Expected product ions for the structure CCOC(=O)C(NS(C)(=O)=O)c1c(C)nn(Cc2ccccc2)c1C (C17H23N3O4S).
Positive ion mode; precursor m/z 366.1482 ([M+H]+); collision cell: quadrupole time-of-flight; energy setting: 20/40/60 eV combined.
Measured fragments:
366.1489 = 100, 91.0552 = 96, 187.1239 = 16, 181.0980 = 5, 271.1452 = 4
Ion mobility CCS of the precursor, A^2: 184.3
